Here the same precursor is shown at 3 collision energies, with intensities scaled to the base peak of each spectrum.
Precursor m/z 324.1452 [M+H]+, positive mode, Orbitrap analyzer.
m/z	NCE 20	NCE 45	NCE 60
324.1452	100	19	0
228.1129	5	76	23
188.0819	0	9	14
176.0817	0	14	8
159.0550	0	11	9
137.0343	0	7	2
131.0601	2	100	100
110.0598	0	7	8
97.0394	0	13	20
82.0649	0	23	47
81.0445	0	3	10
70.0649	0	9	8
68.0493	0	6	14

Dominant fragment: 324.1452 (C17H18N5O2+) at low energy, 131.0601 (C8H7N2+) at high energy.
Fragments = 228.1129 C13H14N3O+, 188.0819 C10H10N3O+, 176.0817 C9H10N3O+, 159.0550 C9H7N2O+, 131.0601 C8H7N2+, 97.0394 C4H5N2O+, 82.0649 C5H8N+, 68.0493 C4H6N+
Formula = C17H17N5O2
Smiles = O=C(Cn1cnc2ccccc21)N1CCC(Oc2cnccn2)C1
